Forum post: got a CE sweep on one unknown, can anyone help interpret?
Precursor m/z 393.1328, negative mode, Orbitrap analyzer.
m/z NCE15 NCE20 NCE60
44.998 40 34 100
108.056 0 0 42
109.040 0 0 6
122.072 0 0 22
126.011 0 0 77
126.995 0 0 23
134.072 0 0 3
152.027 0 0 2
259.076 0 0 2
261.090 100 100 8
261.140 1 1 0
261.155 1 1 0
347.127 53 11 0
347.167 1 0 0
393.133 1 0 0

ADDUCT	[M+HCOO]-
FORMULA	C17H21ClN4O2
SMILES	c1cc(C)nnc1NCCNC(=O)C(C)(C)Oc1ccc(Cl)cc1
